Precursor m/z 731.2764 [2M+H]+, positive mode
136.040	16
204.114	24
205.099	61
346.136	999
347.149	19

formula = C18H18F3N3O2
smiles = Cc1cc(C(=O)N2CCN(c3ccc(C(F)(F)F)cc3)CC2)cc(O)n1
instrument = Bruker timsTOF Pro 2
collision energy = 60 eV
ccs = 257.3
